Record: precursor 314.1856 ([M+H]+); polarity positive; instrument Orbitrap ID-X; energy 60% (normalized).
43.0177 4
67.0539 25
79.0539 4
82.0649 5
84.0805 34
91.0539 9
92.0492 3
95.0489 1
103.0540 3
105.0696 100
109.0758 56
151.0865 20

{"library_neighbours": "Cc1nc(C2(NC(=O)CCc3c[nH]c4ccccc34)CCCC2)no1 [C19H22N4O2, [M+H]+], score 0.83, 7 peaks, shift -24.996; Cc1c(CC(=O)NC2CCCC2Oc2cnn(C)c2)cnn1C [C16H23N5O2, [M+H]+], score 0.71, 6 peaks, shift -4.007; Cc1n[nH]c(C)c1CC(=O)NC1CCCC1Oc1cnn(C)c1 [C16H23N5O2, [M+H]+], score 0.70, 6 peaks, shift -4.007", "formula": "C18H23N3O2", "diagnostic_ions": "91.0539 = benzyl/tropylium", "smiles": "Cc1nc(C2(NC(=O)CC(C)c3ccccc3)CCCC2)no1"}
